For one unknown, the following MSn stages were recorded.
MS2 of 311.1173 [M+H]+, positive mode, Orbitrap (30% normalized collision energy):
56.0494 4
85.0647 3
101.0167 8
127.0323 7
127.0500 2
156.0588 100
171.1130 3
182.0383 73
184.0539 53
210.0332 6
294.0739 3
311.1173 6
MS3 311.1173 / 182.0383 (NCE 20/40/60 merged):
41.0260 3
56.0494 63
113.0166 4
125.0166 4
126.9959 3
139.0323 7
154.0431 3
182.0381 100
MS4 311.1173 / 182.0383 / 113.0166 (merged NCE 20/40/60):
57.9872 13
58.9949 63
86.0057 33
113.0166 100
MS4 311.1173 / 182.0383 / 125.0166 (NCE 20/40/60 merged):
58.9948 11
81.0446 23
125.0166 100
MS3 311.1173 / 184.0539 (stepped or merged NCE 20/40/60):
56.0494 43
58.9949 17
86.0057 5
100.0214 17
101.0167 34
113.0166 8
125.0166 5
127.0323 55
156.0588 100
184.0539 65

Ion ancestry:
C13H19N4O3S+, minus C6H11NO2 gives C7H8N3OS+, minus C3H3NO gives C4H5N2S+
C13H19N4O3S+, minus C6H11NO2 gives C7H8N3OS+, minus C2H3NO gives C5H5N2S+
C13H19N4O3S+, minus C6H9NO2 gives C7H10N3OS+
Formula	C13H18N4O3S
Smiles	O=C(NC1CCOCC1)N1CCN(c2nccs2)C(=O)C1
